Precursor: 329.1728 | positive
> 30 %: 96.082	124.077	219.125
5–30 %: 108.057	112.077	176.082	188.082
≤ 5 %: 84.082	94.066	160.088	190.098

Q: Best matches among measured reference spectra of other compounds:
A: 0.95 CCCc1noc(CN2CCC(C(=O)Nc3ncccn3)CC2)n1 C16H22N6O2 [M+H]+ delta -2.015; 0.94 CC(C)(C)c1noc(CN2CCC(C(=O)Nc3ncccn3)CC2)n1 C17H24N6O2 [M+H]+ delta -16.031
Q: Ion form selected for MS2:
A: [M+H]+
Q: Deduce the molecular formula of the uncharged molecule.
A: C16H20N6O2
Q: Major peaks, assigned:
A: 219.125 C11H15N4O+, 124.077 C7H10NO+, 112.077 C6H10NO+, 108.057 C5H6N3+, 96.082 C6H10N+
Q: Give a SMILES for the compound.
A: O=C(Nc1ncccn1)C1CCN(Cc2nc(C3CC3)no2)CC1
Q: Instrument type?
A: Bruker timsTOF Pro 2
Q: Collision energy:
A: 40 eV
Q: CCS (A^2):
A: 181.6
